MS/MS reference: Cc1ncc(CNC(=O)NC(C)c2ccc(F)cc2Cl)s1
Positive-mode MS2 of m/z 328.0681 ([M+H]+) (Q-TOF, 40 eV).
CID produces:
155.028: 100,
121.045: 2,
113.030: 11,
112.022: 15,
100.022: 8,
88.022: 6
Collision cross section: 173.9
